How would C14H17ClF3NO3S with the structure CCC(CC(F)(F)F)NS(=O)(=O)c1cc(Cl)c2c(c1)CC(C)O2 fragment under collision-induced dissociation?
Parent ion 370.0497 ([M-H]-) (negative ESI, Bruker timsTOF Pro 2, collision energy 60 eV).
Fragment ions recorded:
Mz:166.019; h:100 / Mz:167.027; h:86 / Mz:131.050; h:56 / Mz:230.989; h:50 / Mz:130.042; h:39 / Mz:182.014; h:17 / Mz:210.023; h:15 / Mz:63.963; h:12 / Mz:77.966; h:11 / Mz:186.093; h:9 / Mz:184.076; h:8 / Mz:245.998; h:7
CCS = 178.7
